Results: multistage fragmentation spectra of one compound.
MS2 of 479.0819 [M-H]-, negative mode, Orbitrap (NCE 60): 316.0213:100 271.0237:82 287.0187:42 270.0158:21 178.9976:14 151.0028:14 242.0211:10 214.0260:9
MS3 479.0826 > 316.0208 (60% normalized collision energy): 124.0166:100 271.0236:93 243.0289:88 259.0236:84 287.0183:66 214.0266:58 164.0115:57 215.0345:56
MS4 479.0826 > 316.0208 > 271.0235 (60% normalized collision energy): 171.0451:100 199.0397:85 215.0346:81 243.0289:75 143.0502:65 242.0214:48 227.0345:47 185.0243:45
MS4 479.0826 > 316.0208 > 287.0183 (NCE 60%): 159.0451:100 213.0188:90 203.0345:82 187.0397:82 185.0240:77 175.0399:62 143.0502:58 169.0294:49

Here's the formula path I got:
C21H19O13- -(C6H11O5)-> C15H8O8- -(CHO2)-> C14H7O6-
C21H19O13- -(C6H11O5)-> C15H8O8- -(CHO)-> C14H7O7-
Formula	C21H20O13
Class	Phenylpropanoids and polyketides > Flavonoids > Flavonoid glycosides
Smiles	O=c1c(OC2OC(CO)C(O)C(O)C2O)c(-c2cc(O)c(O)c(O)c2)oc2cc(O)cc(O)c12
Name	myricetin-3-O-hexoside
